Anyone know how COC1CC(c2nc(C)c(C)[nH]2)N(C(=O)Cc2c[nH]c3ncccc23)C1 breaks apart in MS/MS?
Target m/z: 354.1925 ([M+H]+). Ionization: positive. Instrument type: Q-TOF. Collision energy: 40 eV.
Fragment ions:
* Ion at 97.0762, int. 5 = C5H9N2+
* Ion at 123.0921, int. 5 = C7H11N2+
* Ion at 131.0610, int. 17 = C8H7N2+
* Ion at 147.0920, int. 100 = C9H11N2+
* Ion at 159.0556, int. 6 = C9H7N2O+
* Ion at 164.1183, int. 3 = C9H14N3+
